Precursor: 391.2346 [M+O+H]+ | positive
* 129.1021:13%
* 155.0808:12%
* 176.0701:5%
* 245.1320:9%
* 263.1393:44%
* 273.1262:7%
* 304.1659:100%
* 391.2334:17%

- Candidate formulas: C20H30N4O3 (+1.7 ppm), C19H35ClN2O3 (-3.2 ppm), C25H30N2O (-9.1 ppm); 32 CHNOPSFCl formulas within 10 ppm
- Write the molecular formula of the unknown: C20H30N4O3
- Identify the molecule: N1-[2-(3-methoxyphenyl)-2-(pyrrolidin-1-yl)ethyl]-N2-methylpyrrolidine-1,2-dicarboxamide
- Compound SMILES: CNC(=O)C1CCCN1C(=O)NCC(c1cccc(OC)c1)N1CCCC1
- Which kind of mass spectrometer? Bruker timsTOF Pro 2
- Which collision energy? 20 eV
- CCS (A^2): 195.8
